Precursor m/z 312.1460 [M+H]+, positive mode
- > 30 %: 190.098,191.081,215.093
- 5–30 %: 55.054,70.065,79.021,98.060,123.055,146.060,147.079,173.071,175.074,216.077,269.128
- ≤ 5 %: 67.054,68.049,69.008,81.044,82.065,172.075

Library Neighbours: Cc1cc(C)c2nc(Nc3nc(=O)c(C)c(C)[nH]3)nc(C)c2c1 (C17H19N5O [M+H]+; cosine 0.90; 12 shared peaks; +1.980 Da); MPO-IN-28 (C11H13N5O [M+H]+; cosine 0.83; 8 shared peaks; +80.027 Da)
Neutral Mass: 311.1382
Formula: C16H17N5O2
Fragments: 190.098 C10H12N3O+, 173.071 C10H9N2O+, 123.055 C6H7N2O+
Class: Organoheterocyclic compounds > Diazanaphthalenes > Benzodiazines
Groups: methoxy, benzene ring, pyrimidine
Smiles: COc1ccc2c(C)nc(Nc3nc(=O)c(C)c(C)[nH]3)nc2c1
Instrument: Orbitrap ID-X
Collision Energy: 60% (normalized)
